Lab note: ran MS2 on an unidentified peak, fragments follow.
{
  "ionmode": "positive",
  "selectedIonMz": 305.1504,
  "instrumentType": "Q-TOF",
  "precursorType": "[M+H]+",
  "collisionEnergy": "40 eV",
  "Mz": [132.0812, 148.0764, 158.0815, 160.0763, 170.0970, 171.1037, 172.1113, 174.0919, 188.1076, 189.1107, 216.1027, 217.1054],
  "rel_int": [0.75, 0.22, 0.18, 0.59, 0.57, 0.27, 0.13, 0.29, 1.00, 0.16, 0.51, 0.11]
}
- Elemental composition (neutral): C16H20N2O4
- Assigned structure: CN(CC(=O)O)C(=O)CCCN1C(=O)CCc2ccccc21
